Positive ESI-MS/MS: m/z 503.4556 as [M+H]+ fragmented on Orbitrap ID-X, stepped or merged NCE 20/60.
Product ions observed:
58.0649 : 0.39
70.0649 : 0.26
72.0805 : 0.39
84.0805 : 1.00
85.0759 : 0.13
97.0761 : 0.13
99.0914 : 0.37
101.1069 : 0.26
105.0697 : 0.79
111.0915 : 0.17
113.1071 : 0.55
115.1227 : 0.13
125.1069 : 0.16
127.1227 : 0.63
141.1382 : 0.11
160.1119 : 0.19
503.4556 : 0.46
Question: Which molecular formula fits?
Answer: C28H54N8
Question: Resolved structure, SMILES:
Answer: c1cc(CN2CCCNCCNCCCNCC2)ccc1CN1CCCNCCNCCCNCC1
Question: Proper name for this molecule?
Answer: Plerixafor
